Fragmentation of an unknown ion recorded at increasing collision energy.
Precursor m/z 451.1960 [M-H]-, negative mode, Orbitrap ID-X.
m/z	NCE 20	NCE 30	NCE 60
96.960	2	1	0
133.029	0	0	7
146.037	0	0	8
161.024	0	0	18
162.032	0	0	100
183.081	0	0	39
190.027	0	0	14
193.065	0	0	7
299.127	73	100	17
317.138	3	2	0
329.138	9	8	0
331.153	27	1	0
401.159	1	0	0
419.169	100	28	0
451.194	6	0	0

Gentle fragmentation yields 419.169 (C22H27O8-) as the main ion, while stronger fragmentation makes 162.032 (C9H6O3-) the main ion.
FRAGMENTS: 419.169 C22H27O8-, 331.153 C19H23O5-, 299.127 C18H19O4-, 190.027 C10H6O4-, 162.032 C9H6O3-, 161.024 C9H5O3-
FORMULA: C23H32O9
NP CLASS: Polyketides / Aromatic polyketides / Depsides
SMILES: CCCC=CC=CCCc1cc(O)c(C2OC(CO)C(O)C(O)C2O)c(O)c1C(=O)OC
